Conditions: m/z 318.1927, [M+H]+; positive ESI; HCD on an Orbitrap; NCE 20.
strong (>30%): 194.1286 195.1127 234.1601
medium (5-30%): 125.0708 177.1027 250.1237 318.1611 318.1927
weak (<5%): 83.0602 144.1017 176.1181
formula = C16H23N5O2
smiles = Cc1nc(C(C)(C)NC(=O)c2cc(C3CCCCC3)[nH]n2)no1
name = 3-cyclohexyl-N-[2-(5-methyl-1,2,4-oxadiazol-3-yl)propan-2-yl]-1H-pyrazole-5-carboxamide
